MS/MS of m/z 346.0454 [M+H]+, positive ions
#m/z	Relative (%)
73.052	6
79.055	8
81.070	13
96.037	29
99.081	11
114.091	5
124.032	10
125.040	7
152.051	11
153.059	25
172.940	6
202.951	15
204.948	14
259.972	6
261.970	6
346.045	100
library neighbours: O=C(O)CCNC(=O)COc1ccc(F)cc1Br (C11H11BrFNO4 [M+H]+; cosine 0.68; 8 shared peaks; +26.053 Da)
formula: C14H17BrFNO3
precursor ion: C14H18BrFNO3+
fragments: 202.951 C7H5BrFO+; 153.059 C8H8FNO+; 152.051 C8H7FNO+; 124.032 C7H5FO+; 99.081 C6H11O+; 96.037 C6H5F+; 81.070 C6H9+; 79.055 C6H7+
smiles: O=C(COc1ccc(F)cc1Br)NCC1CCCOC1
instrument: Bruker timsTOF Pro 2
collision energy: 20/40/60 eV combined
ccs: 167.4
